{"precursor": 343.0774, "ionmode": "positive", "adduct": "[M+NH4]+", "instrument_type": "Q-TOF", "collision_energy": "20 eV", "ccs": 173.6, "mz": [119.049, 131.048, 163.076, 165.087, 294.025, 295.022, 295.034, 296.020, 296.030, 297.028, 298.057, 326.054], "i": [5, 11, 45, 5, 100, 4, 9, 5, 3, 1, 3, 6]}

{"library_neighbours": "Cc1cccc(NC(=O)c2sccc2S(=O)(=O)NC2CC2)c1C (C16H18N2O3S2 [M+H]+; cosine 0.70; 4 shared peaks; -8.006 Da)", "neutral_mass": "325.0442", "formula": "C14H15NO4S2", "fragments": "326.054 C14H16NO4S2+, 295.034 C13H13NO3S2+, 294.025 C13H12NO3S2+, 163.076 C10H11O2+, 131.048 C9H7O+", "smiles": "COC(=O)c1ccc(CCNS(=O)(=O)c2cccs2)cc1"}
